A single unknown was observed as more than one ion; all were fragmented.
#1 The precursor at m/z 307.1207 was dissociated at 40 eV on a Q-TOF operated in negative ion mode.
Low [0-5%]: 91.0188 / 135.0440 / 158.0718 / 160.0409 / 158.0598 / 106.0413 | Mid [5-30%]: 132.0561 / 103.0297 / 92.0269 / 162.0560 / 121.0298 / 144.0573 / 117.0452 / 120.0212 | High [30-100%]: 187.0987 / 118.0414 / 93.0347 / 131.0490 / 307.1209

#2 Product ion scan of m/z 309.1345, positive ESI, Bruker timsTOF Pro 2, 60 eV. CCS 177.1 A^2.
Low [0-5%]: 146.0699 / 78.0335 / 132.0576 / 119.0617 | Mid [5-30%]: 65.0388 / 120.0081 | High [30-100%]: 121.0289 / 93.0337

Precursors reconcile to 308.1280 from 307.1207 as [M-H]-; 308.1272 from 309.1345 as [M+H]+.
Which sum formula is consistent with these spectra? C17H16N4O2. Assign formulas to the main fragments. from the [M+H]+ precursor, 121.0289 C7H5O2+; 93.0337 C6H5O+; 65.0388 C5H5+. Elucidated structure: N#Cc1ccc(N2CCN(C(=O)c3ccc(O)cc3)CC2)cn1.
